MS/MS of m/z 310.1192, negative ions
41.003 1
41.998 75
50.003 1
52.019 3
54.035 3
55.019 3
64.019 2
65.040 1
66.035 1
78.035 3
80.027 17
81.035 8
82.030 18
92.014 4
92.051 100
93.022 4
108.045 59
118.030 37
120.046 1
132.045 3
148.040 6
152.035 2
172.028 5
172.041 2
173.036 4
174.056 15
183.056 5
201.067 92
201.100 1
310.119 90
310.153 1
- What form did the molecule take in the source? [M-H]-
- Empirical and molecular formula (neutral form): C17H17N3O3
- Label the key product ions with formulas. 201.067 C11H9N2O2-, 174.056 C10H8NO2-, 148.040 C8H6NO2-, 118.030 C7H4NO-, 108.045 C6H6NO-, 92.051 C6H6N-, 82.030 C4H4NO-, 41.998 CNO-
- Mass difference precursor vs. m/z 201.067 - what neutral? C6H7NO
- Hallmark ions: 41.998 = cyanate
- Give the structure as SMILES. c1(NC(=O)c2cccc(=O)n2C)ccc(C(=O)NC2CC2)cc1
- Known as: N-[4-(cyclopropylcarbamoyl)phenyl]-1-methyl-6-oxo-1,6-dihydropyridine-2-carboxamide
- Instrument: Orbitrap ID-X, MSn scans merged into one pseudo-MS2
- CE: NCE 20/30/40/60 merged
